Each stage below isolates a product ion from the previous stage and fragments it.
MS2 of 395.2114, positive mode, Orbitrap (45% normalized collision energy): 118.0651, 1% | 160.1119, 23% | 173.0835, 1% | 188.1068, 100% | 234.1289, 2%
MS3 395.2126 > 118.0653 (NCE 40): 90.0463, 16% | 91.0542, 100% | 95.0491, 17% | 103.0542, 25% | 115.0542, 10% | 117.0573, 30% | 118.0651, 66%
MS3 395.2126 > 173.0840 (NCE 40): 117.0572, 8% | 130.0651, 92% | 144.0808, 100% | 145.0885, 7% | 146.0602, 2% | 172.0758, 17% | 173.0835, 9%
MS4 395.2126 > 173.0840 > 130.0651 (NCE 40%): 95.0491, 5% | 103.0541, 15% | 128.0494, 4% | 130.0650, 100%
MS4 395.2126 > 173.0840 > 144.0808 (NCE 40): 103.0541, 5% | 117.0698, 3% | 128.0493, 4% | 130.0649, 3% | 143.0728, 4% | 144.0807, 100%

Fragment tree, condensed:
C24H28FN2O2+ -(C16H20FNO2)-> C8H8N+
C24H28FN2O2+ -(C13H17FNO)-> C11H11NO+ -(C2H3O)-> C9H8N+
C24H28FN2O2+ -(C13H17FNO)-> C11H11NO+ -(CHO)-> C10H10N+
1. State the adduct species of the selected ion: [M+H]+
2. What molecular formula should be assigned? C24H27FN2O2
3. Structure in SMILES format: CC1(C)C(=O)N(CCN2CCC(C(=O)c3ccc(F)cc3)CC2)c2ccccc21
